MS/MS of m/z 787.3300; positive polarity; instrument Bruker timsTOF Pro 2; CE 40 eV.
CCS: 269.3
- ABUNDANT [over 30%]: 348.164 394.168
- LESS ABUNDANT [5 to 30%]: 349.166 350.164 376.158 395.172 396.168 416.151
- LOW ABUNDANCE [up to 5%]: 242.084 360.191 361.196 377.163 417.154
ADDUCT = [2M+H]+
FORMULA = C20H27NO5S
SMILES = O=C(O)C1CC2CCCCC2N1C(=O)CS(=O)(=O)CCCc1ccccc1
